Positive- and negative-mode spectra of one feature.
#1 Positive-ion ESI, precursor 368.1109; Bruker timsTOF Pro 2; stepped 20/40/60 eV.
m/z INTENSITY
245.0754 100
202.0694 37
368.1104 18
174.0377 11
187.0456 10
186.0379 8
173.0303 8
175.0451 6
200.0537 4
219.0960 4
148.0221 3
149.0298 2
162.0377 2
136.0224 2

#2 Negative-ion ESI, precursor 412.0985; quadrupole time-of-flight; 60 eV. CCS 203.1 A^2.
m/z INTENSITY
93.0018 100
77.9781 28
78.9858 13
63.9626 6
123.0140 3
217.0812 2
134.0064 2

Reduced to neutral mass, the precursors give 367.1036 from 368.1109 as [M+H]+, 367.1003 from 412.0985 as [M+HCOO]-.
1. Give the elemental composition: C16H21N3O3S2
2. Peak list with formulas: from the [M+HCOO]- precursor, 93.0018 C2H5O2S-, 78.9858 CH3O2S-, 77.9781 CH2O2S-, 63.9626 O2S-
3. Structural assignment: CS(=O)(=O)CCNC(=O)N1CCC(c2nc3ccccc3s2)CC1
